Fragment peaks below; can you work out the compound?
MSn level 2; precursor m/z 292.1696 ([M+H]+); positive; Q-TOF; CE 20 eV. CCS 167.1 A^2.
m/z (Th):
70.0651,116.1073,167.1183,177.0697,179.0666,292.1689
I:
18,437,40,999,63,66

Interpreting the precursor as [M+H]+ gives M = 292.1696 - 1.0073, i.e. 291.1623 Da.
Taking C12H25N3O3S from the 14 candidates at 10 ppm (+2.3 ppm error, RDBE 2).
My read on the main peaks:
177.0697 C6H13N2O2S+, loss of C6H13NO
116.1073 C6H14NO+, loss of C6H12N2O2S
Annotation: CNCC1CCCN1S(=O)(=O)N1CC(C)OCC1C, C12H25N3O3S
